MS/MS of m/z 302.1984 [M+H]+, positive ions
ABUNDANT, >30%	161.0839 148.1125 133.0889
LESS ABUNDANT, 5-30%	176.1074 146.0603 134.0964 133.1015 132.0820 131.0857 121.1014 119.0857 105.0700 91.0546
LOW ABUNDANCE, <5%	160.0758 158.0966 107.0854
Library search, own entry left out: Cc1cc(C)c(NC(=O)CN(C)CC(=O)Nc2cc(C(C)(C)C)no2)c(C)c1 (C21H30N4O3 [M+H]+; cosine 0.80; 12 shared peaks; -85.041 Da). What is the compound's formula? C16H23N5O. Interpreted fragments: 176.1074 C11H14NO+, 148.1125 C10H14N+, 134.0964 C9H12N+, 133.0889 C9H11N+, 121.1014 C9H13+. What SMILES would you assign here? Cc1cc(C)cc(C)c1NC(=O)Cn1nnnc1C(C)(C)C. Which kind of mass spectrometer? Bruker timsTOF Pro 2. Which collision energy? 40 eV. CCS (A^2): 179.6.
